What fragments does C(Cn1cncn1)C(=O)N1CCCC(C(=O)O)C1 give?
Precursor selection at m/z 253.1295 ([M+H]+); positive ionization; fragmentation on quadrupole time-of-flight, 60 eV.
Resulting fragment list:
strong (>30%): 84.0809 82.0649
medium (5-30%): 156.0989 96.0825 94.0645 85.0632 80.0482
weak (<5%): 65.0395
Collision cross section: 153.9
